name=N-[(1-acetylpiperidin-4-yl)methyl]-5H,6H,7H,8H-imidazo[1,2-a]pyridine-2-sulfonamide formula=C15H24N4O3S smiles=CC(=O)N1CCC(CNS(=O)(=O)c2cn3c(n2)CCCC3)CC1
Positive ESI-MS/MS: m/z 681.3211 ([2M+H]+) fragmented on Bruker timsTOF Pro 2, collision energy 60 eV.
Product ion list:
> 341.164 [100.0] "C15H25N4O3S+"
> 98.097 [10.5] "C6H12N+"
> 185.038 [5.8] "C7H9N2O2S+"
> 110.096 [2.5] "C7H12N+"
> 202.064 [2.4] "C7H12N3O2S+"
